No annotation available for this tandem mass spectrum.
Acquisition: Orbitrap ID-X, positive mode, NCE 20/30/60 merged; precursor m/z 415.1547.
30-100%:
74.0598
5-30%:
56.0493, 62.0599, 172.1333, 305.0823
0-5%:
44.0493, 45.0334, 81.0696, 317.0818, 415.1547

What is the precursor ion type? [M+H]+
Monoisotopic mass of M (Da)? 414.1477
Calculated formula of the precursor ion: C20H29Cl2N2O3+
What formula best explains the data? C20H28Cl2N2O3
Hydrogen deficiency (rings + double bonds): 7
Detected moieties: urea; benzene ring; aryl chloride
Inferred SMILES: CC(C)(CNC(=O)N1CCOC2(CCOCC2)CC1)c1ccc(Cl)c(Cl)c1
